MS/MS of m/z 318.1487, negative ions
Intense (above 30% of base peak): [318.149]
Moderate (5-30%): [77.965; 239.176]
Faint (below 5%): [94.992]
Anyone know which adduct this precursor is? [M-H]-
Which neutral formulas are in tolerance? C16H22ClN5 (-1.2 ppm), C13H25N3O4S (-1.9 ppm), C11H19F2N7O2 (-2.7 ppm), C12H23FN5O2P (-4.3 ppm); 16 CHNOPSFCl formulas within 5 ppm
Which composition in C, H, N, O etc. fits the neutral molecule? C13H25N3O4S
What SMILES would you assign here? NS(=O)(=O)N1CCC(C(=O)NC2CCC(CO)CC2)CC1
Which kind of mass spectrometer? Orbitrap ID-X
Which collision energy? NCE 20%
